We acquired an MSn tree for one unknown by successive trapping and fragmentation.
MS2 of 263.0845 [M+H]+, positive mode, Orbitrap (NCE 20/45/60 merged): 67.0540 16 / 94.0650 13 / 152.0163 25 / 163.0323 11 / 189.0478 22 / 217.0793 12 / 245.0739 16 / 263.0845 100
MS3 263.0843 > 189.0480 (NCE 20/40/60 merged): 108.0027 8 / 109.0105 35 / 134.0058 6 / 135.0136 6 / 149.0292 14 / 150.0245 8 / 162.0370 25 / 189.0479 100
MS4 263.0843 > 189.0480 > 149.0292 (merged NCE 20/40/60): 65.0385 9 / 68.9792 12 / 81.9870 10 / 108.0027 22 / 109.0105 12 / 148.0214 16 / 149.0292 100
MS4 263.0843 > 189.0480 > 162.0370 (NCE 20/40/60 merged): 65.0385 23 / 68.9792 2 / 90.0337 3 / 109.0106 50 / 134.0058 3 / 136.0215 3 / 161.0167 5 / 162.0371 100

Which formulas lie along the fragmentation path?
C13H15N2O2S+ -(C3H6O2)-> C10H9N2S+ -(C2H2N)-> C8H7NS+
C13H15N2O2S+ -(C3H6O2)-> C10H9N2S+ -(CHN)-> C9H8NS+
1. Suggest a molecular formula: C13H14N2O2S
2. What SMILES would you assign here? c1cccc2sc(N3CCCC(C(=O)O)C3)nc12
